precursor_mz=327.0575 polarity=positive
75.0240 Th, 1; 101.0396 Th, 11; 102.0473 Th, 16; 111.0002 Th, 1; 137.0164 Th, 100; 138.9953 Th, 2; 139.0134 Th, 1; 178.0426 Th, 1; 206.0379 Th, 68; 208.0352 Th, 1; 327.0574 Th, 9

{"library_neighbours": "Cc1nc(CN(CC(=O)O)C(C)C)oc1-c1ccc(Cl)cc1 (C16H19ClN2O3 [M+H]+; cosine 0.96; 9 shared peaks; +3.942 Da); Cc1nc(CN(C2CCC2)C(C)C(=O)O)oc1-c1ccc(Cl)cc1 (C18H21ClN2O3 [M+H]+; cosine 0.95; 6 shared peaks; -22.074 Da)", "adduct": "[M+H]+", "neutral_mass": "326.0492", "formula": "C14H15ClN2O3S", "precursor_ion": "C14H16ClN2O3S+", "smiles": "Cc1nc(CN2CCCS2(=O)=O)oc1-c1ccc(Cl)cc1", "name": "2-{[5-(4-chlorophenyl)-4-methyl-1,3-oxazol-2-yl]methyl}-1lambda6,2-thiazolidine-1,1-dione", "instrument": "Bruker timsTOF Pro 2", "collision_energy": "stepped 20/40/60 eV"}
